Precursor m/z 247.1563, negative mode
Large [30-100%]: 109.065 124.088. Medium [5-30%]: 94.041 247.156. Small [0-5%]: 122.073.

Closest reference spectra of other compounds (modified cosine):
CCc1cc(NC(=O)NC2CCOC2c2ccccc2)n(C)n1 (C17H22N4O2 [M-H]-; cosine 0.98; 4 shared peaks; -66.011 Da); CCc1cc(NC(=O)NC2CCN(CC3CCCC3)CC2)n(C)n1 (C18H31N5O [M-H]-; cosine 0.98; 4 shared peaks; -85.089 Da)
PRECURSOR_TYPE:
[M-H]-
Monoisotopic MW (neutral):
248.1637
Composition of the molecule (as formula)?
C13H20N4O
Output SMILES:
CCc1cc(NC(=O)NC2CC3CC3C2)n(C)n1
Which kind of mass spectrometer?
Bruker timsTOF Pro 2
Which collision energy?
20/40/60 eV combined
Collision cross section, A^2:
168.4
